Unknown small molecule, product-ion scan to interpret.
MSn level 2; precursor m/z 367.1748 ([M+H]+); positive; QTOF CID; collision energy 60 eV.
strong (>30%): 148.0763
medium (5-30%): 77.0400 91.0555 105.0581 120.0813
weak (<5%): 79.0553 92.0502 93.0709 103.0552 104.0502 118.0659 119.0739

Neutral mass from [M+H]+: 367.1748 - 1.0073 = 366.1675 Da.
68 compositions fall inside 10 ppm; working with C18H21F3N4O (+2.1 ppm; RDBE 9).
Proposed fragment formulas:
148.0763 C9H10NO+, loss of C9H12F3N3
120.0813 C8H10N+, loss of C10H12F3N3O
Proposed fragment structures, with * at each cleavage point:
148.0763 *C(=O)c1ccc(N(C)C)cc1
120.0813 *c1ccc(N(C)C)cc1
Annotation: CN(C)c1ccc(C(=O)N2CCCC(c3ncc(C(F)(F)F)[nH]3)C2)cc1, C18H21F3N4O
